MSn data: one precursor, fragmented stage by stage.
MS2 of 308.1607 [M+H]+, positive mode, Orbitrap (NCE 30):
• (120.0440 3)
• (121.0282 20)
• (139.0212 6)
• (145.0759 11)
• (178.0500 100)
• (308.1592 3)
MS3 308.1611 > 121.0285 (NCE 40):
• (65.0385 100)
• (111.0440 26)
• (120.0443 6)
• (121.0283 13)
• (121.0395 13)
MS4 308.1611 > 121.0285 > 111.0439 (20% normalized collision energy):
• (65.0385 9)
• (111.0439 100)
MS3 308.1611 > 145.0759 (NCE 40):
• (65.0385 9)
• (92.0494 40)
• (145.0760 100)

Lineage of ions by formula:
C15H22N3O4+ -(C8H17N3O2)-> C7H5O2+
Q: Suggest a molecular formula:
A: C15H21N3O4
Q: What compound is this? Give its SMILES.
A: CN(C)C1CN(C(=O)c2ccc(OCC(N)=O)cc2)CC1O
